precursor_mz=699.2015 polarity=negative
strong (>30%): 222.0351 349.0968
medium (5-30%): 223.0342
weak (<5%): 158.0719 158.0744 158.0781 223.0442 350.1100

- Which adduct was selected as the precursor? [2M-H]-
- Anyone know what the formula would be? C15H18N4O4S
- Annotated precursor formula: C30H35N8O8S2-
- Compute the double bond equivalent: 9
- Proposed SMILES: Cc1c(S(=O)(=O)N2CCCC2(C)C(=O)O)cnn1-c1ccccn1
- Instrument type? Bruker timsTOF Pro 2
- Which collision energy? 40 eV
- CCS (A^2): 239.6
